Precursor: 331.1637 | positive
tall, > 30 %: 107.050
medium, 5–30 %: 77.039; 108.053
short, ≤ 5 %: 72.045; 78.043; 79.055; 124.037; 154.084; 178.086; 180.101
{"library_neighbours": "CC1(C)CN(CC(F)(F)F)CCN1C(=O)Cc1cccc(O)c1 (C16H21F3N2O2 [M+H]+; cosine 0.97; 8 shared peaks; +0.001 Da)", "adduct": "[M+H]+", "formula": "C16H21F3N2O2", "precursor_ion": "C16H22F3N2O2+", "fragments": "154.084 C6H11F3N+; 79.055 C6H7+; 77.039 C6H5+", "smiles": "CC1(C)CN(CC(F)(F)F)CCN1C(=O)Cc1ccc(O)cc1", "instrument": "Bruker timsTOF Pro 2", "collision_energy": "60 eV", "ccs": "175.7"}
